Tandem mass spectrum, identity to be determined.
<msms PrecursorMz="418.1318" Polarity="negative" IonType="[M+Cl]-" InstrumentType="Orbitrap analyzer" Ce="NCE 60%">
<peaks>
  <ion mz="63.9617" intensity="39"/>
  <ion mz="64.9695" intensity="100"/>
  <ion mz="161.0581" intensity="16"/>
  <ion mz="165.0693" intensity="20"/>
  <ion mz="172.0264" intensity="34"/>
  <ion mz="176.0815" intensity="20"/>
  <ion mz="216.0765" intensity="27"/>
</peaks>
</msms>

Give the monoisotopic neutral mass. 383.1627
Formula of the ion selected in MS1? C16H25ClN5O4S-
Give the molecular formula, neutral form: C16H25N5O4S
RDB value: 7
Does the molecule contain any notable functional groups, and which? amide; tertiary amine; sulfonamide; furan; pyrazole
SMILES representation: Cc1oc(-c2[nH]ncc2C(=O)N(C)C)cc1S(=O)(=O)NCCCN(C)C
Best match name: 5-(4-{[3-(DIMETHYLAMINO)PROPYL]SULFAMOYL}-5-METHYLFURAN-2-YL)-N,N-DIMETHYL-1H-PYRAZOLE-4-CARBOXAMIDE
